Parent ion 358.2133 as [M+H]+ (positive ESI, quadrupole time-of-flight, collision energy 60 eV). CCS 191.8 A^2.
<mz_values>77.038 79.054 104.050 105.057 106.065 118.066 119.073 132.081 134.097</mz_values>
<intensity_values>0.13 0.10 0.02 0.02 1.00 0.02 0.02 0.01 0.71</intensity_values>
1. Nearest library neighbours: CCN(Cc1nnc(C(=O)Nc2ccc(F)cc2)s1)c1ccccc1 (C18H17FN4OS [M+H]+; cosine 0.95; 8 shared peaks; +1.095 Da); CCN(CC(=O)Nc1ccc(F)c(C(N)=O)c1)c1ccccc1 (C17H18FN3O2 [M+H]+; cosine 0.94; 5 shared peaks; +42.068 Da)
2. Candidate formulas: C20H27N3O3 (+2.2 ppm), C14H28N7O2P (+5.1 ppm), C13H32N3O6P (+8.8 ppm); 41 CHNOPSFCl formulas within 10 ppm
3. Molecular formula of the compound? C20H27N3O3
4. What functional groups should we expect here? amide; imide; aniline nitrogen; benzene ring
5. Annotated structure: CCN(CC(=O)NC1CCC(N2C(=O)CCC2=O)CC1)c1ccccc1
6. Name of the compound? N-[4-(2,5-dioxopyrrolidin-1-yl)cyclohexyl]-2-[ethyl(phenyl)amino]acetamide
